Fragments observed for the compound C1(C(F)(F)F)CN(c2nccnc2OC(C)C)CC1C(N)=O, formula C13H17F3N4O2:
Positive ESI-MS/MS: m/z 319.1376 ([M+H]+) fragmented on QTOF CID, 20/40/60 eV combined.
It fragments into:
124.0512 (7), 148.0375 (8), 166.0481 (11), 172.0508 (7), 192.0573 (6), 212.0639 (7), 232.0698 (22), 240.0590 (9), 242.0542 (39), 260.0648 (80), 277.0911 (100), 319.1381 (38)
CCS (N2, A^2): 165.0
